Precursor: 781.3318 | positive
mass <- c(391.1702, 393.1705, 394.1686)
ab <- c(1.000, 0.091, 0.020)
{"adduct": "[2M+H]+", "formula": "C20H26N2O4S", "instrument": "Bruker timsTOF Pro 2", "collision_energy": "20 eV", "ccs": "274.4"}
